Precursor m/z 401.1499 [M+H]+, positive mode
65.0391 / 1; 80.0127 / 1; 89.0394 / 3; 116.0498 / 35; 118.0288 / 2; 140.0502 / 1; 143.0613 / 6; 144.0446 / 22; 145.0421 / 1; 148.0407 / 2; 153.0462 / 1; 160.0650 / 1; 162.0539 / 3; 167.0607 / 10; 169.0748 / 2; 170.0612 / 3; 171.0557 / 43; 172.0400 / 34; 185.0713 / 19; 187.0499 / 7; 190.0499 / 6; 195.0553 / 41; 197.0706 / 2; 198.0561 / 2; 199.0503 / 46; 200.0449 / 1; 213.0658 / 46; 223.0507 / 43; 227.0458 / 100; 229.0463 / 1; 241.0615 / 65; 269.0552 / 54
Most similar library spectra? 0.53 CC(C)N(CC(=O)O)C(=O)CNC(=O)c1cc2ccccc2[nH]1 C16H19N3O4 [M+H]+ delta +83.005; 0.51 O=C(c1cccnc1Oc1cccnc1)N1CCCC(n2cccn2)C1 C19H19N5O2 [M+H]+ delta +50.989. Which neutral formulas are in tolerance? C16H22ClFN6O3 (+0.1 ppm), C24H20N2O4 (+0.8 ppm), C9H18F6N8O3 (+5.0 ppm); 153 CHNOPSFCl formulas within 10 ppm. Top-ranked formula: C24H20N2O4. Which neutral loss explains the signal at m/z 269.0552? C10H12. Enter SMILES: O=C1C2C3C=CC(C3)C2C(=O)N1c1cccc(N2C(=O)C3C4C=CC(C4)C3C2=O)c1. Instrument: Bruker timsTOF Pro 2. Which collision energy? 60 eV. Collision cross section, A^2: 192.8.
